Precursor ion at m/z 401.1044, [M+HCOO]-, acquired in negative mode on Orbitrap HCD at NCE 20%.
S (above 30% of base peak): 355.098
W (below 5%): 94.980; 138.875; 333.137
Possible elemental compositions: C17H22Cl2N2O2 (+1.0 ppm), C14H10F2N10 (+1.1 ppm), C7H20Cl2F2N8O2 (+2.1 ppm), C14H23Cl2FN2O3 (-2.2 ppm), C15H21ClN4O2S (-3.3 ppm); 53 CHNOPSFCl formulas within 5 ppm
Candidate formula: C17H22Cl2N2O2
Predicted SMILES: CC(C)(C)C(=O)N1CCC(C(=O)Nc2ccc(Cl)c(Cl)c2)CC1
Identified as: N-(3,4-dichlorophenyl)-1-(2,2-dimethylpropanoyl)piperidine-4-carboxamide
